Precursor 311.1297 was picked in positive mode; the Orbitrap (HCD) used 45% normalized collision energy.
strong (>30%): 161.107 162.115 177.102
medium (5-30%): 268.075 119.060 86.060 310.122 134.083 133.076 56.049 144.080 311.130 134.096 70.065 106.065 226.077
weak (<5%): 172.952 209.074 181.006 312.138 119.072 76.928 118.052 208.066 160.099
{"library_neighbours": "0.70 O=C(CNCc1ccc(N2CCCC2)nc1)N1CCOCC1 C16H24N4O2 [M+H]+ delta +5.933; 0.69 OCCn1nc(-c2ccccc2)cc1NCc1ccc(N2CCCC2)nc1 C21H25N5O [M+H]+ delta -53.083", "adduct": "[M]+", "candidate_formulas": "C14H21N3O3S (-0.4 ppm), C12H23FNO5P (+1.5 ppm), C15H14FN7 (+2.5 ppm), C8H22N7O2PS (+3.0 ppm), C14H19ClFN5 (-3.4 ppm); 16 CHNOPSFCl formulas within 5 ppm", "formula": "C14H21N3O3S", "precursor_ion": "C14H21N3O3S+", "fragments": "310.122 C14H20N3O3S+; 268.075 C11H14N3O3S+; 162.115 C10H14N2+; 161.107 C10H13N2+; 134.083 C8H10N2+; 133.076 C8H9N2+; 119.060 C7H7N2+; 86.060 C4H8NO+", "groups": "aniline nitrogen, sulfonamide, benzene ring, morpholine, pyrrolidine", "smiles": "Nc1cc(S(=O)(=O)N2CCOCC2)ccc1N1CCCC1"}
